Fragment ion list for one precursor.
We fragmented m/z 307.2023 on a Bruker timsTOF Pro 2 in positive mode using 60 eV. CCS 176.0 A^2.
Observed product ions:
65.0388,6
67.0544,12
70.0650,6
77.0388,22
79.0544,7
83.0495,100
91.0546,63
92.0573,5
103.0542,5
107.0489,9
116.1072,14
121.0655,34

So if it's [M+H]+, the molecule itself is 307.2023 - 1.0073 = 306.1950 Da.
14 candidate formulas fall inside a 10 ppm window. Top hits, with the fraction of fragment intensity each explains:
C17H26N2O3 +2.2 ppm, 100%
C11H27N6O2P +5.6 ppm, 56%
C15H23FN6 -5.9 ppm, 98%
Going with C17H26N2O3 here - most fragments fit it, +2.2 ppm off, RDBE 6.
Fragment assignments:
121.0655 C8H9O+, loss of C9H18N2O2
116.1072 C6H14NO+, loss of C11H13NO2
107.0489 C7H7O+, loss of C10H20N2O2
91.0546 C7H7+, loss of C10H20N2O3
83.0495 C5H7O+, loss of C12H20N2O2
79.0544 C6H7+, loss of C11H20N2O3
77.0388 C6H5+, loss of C11H22N2O3; phenyl
67.0544 C5H7+, loss of C12H20N2O3
65.0388 C5H5+, loss of C12H22N2O3
The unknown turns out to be 3-methyl-1-[1-(4-methylphenoxy)propan-2-yl]-3-[(oxolan-3-yl)methyl]urea; its formula is C17H26N2O3 and its SMILES is Cc1ccc(OCC(C)NC(=O)N(C)CC2CCOC2)cc1.
